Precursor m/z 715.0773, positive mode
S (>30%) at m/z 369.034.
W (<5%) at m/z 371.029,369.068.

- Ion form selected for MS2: [2M+Na]+
- Neutral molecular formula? C13H10ClF3N4O2
- Molecular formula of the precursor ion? C26H20Cl2F6N8NaO4+
- MS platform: Bruker timsTOF Pro 2
- Which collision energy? 20 eV
- CCS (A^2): 247.8
